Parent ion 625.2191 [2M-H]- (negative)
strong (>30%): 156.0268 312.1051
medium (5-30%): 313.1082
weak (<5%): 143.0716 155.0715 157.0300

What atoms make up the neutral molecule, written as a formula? C15H17F2NO4
Annotated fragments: 312.1051 C15H16F2NO4-; 156.0268 C7H4F2NO-
Which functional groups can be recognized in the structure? carboxylic acid, amide, benzene ring, aryl fluoride
Record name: 3-[(3,5-difluorophenyl)formamido]-2-(oxan-4-yl)propanoic acid
Putative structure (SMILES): O=C(O)C(CNC(=O)c1cc(F)cc(F)c1)C1CCOCC1
Instrument: Bruker timsTOF Pro 2
CE: 60 eV
Collision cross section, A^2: 234.3
